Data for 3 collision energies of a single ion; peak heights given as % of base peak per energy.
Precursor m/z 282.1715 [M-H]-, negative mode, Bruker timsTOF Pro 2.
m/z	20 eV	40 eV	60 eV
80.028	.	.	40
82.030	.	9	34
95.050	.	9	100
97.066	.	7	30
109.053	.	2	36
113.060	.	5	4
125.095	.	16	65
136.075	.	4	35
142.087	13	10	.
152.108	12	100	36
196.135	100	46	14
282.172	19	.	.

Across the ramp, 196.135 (C11H18NO2-) is the base peak at the low end and 95.050 (C6H7O-) at the high end.
- Assign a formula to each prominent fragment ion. 196.135 C11H18NO2-; 152.108 C9H14NO-; 142.087 C7H12NO2-; 136.075 C8H10NO-; 125.095 C8H13O-; 109.053 C6H7NO-; 97.066 C6H9O-; 95.050 C6H7O-
- State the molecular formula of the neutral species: C15H25NO4
- Can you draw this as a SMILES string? CC(CN(C(=O)C1C(C)OC(C)C1C)C1CC1)C(=O)O
- Name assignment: 3-[N-cyclopropyl-1-(2,4,5-trimethyloxolan-3-yl)formamido]-2-methylpropanoic acid
